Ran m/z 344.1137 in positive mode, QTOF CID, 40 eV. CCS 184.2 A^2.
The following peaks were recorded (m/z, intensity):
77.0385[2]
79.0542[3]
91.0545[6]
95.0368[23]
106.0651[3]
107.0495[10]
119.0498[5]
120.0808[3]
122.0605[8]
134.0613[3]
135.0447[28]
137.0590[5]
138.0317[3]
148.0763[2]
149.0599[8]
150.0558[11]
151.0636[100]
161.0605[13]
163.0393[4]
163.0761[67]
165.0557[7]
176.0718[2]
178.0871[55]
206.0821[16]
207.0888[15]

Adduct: [M+H]+
Formula: C18H17NO6
Groups: amide; benzene ring
Smiles: c1cc(NC(=O)C(C)Oc2ccc3c(c2)OCO3)cc2c1OCCO2
